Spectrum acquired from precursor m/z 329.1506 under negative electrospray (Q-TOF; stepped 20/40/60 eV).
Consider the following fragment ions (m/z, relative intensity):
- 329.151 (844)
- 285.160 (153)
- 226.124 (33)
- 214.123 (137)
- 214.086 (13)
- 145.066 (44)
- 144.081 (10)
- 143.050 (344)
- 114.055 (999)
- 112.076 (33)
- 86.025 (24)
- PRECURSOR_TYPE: [M-H]-
- Candidate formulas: C18H22N2O4 (-0.2 ppm), C17H27ClO4 (-5.8 ppm), C14H28ClFO5 (-9.2 ppm), C18H23ClN4 (-9.8 ppm); 49 CHNOPSFCl formulas within 10 ppm
- MolecularFormula: C18H22N2O4
- Give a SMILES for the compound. CC(=O)N1CCc2ccccc2C1CC(=O)N(CC(=O)O)C1CC1
